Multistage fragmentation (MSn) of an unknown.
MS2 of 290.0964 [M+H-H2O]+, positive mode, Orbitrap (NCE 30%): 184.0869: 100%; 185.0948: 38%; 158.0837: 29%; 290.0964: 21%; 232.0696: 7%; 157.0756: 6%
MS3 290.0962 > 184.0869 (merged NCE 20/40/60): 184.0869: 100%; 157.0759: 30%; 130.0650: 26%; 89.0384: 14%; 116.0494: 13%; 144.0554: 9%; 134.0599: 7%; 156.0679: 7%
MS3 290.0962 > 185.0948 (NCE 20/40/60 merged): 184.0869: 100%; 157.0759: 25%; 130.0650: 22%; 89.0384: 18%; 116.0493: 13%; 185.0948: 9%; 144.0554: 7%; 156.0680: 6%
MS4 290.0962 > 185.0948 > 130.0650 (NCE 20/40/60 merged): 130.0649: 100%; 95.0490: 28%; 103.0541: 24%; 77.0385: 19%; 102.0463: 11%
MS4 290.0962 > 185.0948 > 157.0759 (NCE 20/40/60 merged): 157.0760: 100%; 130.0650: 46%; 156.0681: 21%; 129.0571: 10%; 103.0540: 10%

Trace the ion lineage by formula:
C14H16N3O2S+ -(C3H6O2S)-> C11H10N3+
C14H16N3O2S+ -(C3H5O2S)-> C11H11N3+ -(CH2N)-> C10H9N2+
Formula: C14H17N3O3S
Smiles: c1cc(-n2cccn2)ccc1C(O)CNS(=O)(=O)C1CC1
Name: N-{2-hydroxy-2-[4-(1H-pyrazol-1-yl)phenyl]ethyl}cyclopropanesulfonamide
